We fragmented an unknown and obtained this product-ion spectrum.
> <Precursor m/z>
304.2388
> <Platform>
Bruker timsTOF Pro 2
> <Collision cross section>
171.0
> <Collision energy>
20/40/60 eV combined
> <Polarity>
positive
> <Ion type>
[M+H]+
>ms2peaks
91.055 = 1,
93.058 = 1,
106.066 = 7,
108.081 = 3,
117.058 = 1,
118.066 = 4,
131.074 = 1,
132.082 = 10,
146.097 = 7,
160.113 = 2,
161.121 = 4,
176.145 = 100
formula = C18H29N3O
groups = amide; tertiary amine; aniline nitrogen; benzene ring; piperidine
smiles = CC(C)C(C)Nc1ccccc1CN1CCCC(C(N)=O)C1
